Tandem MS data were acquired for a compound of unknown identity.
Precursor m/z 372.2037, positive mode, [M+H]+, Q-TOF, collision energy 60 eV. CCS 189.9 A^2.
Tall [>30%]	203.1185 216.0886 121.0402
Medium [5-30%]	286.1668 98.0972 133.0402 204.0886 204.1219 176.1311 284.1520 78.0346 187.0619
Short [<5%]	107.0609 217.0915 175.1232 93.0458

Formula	C19H25N5O3
Smiles	O=C(Nc1cnn(C(C)(C)C(=O)O)c1)c1ccc(N2CCCCCC2)nc1
